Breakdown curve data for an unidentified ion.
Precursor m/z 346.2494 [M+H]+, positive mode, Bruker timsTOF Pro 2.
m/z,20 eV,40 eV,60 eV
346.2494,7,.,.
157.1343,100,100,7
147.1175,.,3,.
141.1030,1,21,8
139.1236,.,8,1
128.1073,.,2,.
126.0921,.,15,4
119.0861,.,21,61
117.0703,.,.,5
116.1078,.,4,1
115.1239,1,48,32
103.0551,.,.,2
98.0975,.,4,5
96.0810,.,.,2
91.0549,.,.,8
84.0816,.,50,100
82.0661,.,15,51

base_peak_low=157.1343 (C8H17N2O+); base_peak_high=84.0816 (C5H10N+)
Assigned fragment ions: 157.1343 C8H17N2O+, 141.1030 C7H13N2O+, 126.0921 C7H12NO+, 119.0861 C9H11+, 115.1239 C6H15N2+, 84.0816 C5H10N+, 82.0661 C5H8N+. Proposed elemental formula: C20H31N3O2. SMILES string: CC(=O)N1CCC(CN(C)C(=O)NC(C)Cc2cc(C)cc(C)c2)C1.
